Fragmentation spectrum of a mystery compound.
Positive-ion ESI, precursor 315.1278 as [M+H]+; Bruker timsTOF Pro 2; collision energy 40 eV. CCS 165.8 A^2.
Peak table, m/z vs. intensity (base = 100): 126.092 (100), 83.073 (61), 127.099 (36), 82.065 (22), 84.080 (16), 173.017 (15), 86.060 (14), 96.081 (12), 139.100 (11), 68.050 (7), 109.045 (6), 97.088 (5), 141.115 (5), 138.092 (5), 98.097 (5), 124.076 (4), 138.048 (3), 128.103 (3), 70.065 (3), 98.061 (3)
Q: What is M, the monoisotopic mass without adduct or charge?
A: 314.1197
Q: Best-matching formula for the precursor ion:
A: C15H21ClFN2O2+
Q: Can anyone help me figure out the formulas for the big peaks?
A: 173.017 C8H7ClFO+, 127.099 C7H13NO+, 126.092 C7H12NO+, 83.073 C5H9N+, 82.065 C5H8N+
Q: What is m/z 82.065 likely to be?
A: C5H8N+
Q: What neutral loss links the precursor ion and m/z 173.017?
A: C7H14N2O
Q: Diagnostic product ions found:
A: 109.045 = fluorobenzyl
Q: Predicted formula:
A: C15H20ClFN2O2
Q: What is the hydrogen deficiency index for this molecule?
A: 6
Q: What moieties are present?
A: amide; secondary amine; benzene ring; pyrrolidine; aryl fluoride; aryl chloride
Q: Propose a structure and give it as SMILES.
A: CNCC1CCN(C(=O)C(C)Oc2ccc(F)cc2Cl)C1
